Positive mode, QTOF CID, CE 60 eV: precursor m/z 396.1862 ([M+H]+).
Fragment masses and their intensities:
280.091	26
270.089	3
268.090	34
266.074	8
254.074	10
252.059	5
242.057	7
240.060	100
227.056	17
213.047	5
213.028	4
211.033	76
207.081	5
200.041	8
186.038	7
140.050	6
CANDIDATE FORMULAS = C12H25F4N5O5 (-0.7 ppm), C21H25N5OS (+2.4 ppm), C25H27ClFN (-6.8 ppm), C14H27F5N3O2P (+7.1 ppm), C20H24F3N3O2 (-7.9 ppm); 83 CHNOPSFCl formulas within 10 ppm
FORMULA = C21H25N5OS
FRAGMENTS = 280.091 C16H14N3S+, 268.090 C15H14N3S+, 266.074 C15H12N3S+, 254.074 C14H12N3S+, 252.059 C14H10N3S+, 240.060 C13H10N3S+, 211.033 C12H7N2S+, 200.041 C11H8N2S+
SMILES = CCNC(=O)CN1CCCN(c2ncnc3sc(-c4ccccc4)cc23)CC1
